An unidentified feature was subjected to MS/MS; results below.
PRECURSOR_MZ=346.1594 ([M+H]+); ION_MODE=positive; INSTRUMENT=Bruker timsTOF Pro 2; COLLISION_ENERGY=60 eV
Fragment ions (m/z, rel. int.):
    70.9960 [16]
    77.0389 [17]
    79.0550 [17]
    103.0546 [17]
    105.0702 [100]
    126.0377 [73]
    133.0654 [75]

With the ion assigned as [M+H]+, the free molecule has mass 346.1594 - 1.0073 = 345.1521.
10 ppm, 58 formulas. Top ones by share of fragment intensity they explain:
C11H23N9S2 +1.0 ppm, 100%
C18H23N3O2S +3.0 ppm, 100%
C13H24ClN7S +5.4 ppm, 100%
Fragment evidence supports C18H23N3O2S and C11H23N9S2 equally; accepted formula C18H23N3O2S at +3.0 ppm with RDBE 9.
Here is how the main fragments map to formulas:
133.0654 C9H9O+, loss of C9H15N3OS
126.0377 C6H8NS+, loss of C12H16N2O2
105.0702 C8H9+, loss of C10H15N3O2S
103.0546 C8H7+, loss of C10H17N3O2S
77.0389 C6H5+, loss of C12H19N3O2S; phenyl
Substructure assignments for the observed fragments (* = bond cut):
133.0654 *C(=O)c1cc(C)cc(C)c1
126.0377 *Cc1csc(CC)n1
105.0702 *c1cc(C)cc(C)c1
103.0546 *c1cc(C)cc(C)c1
Solution: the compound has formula C18H23N3O2S and SMILES CCc1nc(CN(C)C(=O)CNC(=O)c2cc(C)cc(C)c2)cs1.
